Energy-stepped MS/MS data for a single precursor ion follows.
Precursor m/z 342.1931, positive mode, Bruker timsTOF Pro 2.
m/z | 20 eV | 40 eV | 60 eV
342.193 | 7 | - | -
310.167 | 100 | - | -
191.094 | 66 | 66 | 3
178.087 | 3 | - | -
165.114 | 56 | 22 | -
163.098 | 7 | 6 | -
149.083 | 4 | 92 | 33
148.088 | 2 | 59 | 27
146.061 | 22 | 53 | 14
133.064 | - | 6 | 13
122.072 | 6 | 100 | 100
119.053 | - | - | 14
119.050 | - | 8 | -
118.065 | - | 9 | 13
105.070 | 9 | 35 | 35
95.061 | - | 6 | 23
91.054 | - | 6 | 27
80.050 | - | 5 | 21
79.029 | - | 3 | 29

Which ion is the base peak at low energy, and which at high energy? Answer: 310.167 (C17H20N5O+) and 122.072 (C6H8N3+), respectively.
Precursor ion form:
[M+H]+
Which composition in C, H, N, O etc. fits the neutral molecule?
C18H23N5O2
Structure, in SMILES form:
COCc1ccccc1CNC(=O)N1CCN(c2ncccn2)CC1
